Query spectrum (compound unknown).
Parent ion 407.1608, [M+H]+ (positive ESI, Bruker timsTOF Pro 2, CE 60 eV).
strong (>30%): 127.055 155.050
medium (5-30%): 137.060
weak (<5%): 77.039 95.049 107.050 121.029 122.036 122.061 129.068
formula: C23H22N2O5
name: methyl 2-(4-hydroxyphenyl)-2-{3-[(naphthalen-2-yl)formamido]propanamido}acetate
smiles: COC(=O)C(NC(=O)CCNC(=O)c1ccc2ccccc2c1)c1ccc(O)cc1
